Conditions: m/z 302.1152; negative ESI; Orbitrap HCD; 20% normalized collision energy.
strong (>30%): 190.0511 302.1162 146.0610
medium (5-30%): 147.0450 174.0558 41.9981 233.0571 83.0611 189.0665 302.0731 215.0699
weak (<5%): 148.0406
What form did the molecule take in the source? [M-H]-. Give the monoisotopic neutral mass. 303.1219. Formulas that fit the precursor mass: C15H17N3O4 (+1.9 ppm), C13H19F2N3OS (+2.6 ppm), C18H16F3N (-3.3 ppm), C12H21ClF3NO2 (+3.9 ppm); 19 CHNOPSFCl formulas within 5 ppm. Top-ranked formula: C15H17N3O4. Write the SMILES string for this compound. CC(C)c1noc(CCC(=O)Nc2ccc(C(=O)O)cc2)n1.
